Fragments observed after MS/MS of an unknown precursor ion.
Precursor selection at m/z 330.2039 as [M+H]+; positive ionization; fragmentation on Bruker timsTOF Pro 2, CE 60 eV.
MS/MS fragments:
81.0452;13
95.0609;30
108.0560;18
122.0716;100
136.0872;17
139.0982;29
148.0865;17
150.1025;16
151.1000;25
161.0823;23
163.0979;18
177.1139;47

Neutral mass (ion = [M+H]+): 330.2039 - 1.0073 = 329.1966 Da.
Formula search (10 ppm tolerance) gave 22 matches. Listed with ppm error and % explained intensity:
C16H23N7O +0.7 ppm, 100%
C13H24FN7O2 -2.8 ppm, 93%
C14H28N5O2P -4.4 ppm, 93%
C15H27N3O5 +4.7 ppm, 95%
C13H27N7OS -9.6 ppm, 93%
Going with C16H23N7O here - most fragments fit it, +0.7 ppm off, RDBE 9.
Top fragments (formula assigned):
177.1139 C9H13N4+, loss of C7H11N3O
163.0979 C8H11N4+, loss of C8H13N3O
161.0823 C8H9N4+, loss of C8H15N3O
151.1000 C7H11N4+, loss of C9H13N3O
148.0865 C8H10N3+, loss of C8H14N4O
139.0982 C6H11N4+, loss of C10H13N3O
136.0872 C7H10N3+, loss of C9H14N4O
122.0716 C6H8N3+, loss of C10H16N4O
108.0560 C5H6N3+, loss of C11H18N4O
This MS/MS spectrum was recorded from n1ccc(NCC2CCC(c3nc(C4CC4)n[nH]3)O2)nc1N(C)C, which has the formula C16H23N7O.
